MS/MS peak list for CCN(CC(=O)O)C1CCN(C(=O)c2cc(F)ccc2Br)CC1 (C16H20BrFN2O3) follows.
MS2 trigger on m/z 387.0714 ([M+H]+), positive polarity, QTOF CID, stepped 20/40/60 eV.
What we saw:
strong (>30%): 200.935
medium (5-30%): 116.071 172.940 284.008 387.072
weak (<5%): 94.022 104.071 229.961
Ion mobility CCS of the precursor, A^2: 180.7
